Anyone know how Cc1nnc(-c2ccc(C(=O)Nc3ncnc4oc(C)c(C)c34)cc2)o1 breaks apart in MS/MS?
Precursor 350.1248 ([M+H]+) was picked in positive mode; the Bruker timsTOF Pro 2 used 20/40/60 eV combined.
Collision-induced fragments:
**> 30 %** 187.051 [C10H7N2O2+],350.126 [C18H16N5O3+]
**5–30 %** 90.034 [C6H4N+],118.029 [C7H4NO+],147.056 [C8H7N2O+],159.056 [C9H7N2O+],332.115 [C18H14N5O2+]
**≤ 5 %** 89.039 [C7H5+],102.047,103.055,146.024,146.036 [C7H4N3O+],165.066
